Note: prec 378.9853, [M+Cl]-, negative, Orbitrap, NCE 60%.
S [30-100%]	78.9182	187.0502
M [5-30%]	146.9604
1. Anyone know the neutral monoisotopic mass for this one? 344.0160
2. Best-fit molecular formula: C16H13BrN2O2
3. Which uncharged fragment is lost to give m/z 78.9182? C16H13ClN2O2
4. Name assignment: 3-bromo-N-(1-methyl-2-oxo-2,3-dihydro-1H-indol-5-yl)benzamide
5. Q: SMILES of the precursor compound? CN1C(=O)Cc2cc(NC(=O)c3cccc(Br)c3)ccc21
